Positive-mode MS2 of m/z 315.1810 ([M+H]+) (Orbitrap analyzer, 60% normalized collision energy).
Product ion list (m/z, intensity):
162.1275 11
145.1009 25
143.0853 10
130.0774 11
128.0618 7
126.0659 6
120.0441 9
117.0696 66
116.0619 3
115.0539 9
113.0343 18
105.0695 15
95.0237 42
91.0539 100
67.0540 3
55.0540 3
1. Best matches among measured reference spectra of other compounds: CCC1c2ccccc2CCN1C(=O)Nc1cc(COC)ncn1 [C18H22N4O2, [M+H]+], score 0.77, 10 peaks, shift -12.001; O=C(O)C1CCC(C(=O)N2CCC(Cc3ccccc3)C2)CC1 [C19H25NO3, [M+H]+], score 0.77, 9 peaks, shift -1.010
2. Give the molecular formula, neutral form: C17H22N4O2
3. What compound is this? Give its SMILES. c1(OC)nn(C)cc1NC(=O)N1CCC(Cc2ccccc2)C1
